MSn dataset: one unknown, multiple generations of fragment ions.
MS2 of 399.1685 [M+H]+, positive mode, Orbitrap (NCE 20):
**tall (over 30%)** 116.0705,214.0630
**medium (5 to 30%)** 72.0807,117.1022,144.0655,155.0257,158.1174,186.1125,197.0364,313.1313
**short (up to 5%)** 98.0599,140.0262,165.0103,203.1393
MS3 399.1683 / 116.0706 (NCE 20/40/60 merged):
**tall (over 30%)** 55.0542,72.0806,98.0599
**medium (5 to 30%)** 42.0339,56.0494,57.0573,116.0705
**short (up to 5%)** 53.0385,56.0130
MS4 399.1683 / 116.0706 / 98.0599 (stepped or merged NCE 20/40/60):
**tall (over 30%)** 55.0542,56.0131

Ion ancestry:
C19H28ClN2O5+, minus C14H18ClNO3 gives C5H10NO2+, minus H2O gives C5H8NO+
Assigned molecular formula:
C19H27ClN2O5
Structural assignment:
COC(=O)CC(NC(=O)C(NC(=O)OC(C)C)C(C)C)c1ccc(Cl)cc1
Name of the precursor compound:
(S,S)-Valifenalate
